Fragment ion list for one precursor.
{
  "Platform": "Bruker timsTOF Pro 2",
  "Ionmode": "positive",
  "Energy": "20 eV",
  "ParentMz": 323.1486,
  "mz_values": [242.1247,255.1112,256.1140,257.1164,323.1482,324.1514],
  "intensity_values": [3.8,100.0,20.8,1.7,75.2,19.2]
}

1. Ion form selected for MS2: [M+Na]+
2. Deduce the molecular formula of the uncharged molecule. C16H20N4O2
3. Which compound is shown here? 2-methyl-N-{4-[3-(1H-pyrazol-1-yl)propanamido]phenyl}propanamide
4. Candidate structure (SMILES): c1cc(NC(=O)CCn2cccn2)ccc1NC(=O)C(C)C
